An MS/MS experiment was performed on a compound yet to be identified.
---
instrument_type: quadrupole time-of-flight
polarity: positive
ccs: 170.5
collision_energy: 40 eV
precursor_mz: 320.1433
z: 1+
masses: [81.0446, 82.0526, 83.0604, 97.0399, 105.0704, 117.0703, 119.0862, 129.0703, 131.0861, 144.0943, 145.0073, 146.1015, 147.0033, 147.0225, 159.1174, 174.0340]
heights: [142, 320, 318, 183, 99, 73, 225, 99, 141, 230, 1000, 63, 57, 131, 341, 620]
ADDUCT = [M+H]+
PRECURSOR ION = C16H22N3O2S+
FORMULA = C16H21N3O2S
SMILES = Cc1ccc(C2CCN(S(=O)(=O)c3ccnn3C)C2)c(C)c1
